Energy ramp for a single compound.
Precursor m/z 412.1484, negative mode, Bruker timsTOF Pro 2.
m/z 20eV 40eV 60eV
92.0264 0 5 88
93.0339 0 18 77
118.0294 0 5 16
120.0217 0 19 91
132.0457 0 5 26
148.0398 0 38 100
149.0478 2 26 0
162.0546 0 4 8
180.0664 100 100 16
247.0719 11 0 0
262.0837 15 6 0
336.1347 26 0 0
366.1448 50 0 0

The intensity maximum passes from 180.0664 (C9H10NO3-) at low energy to 148.0398 (C8H6NO2-) at high energy.
Adduct: [M+HCOO]-
Formula: C20H21N3O4
Smiles: Cc1ccccc1Cc1noc(COc2ccc(C(=O)NCCO)cc2)n1
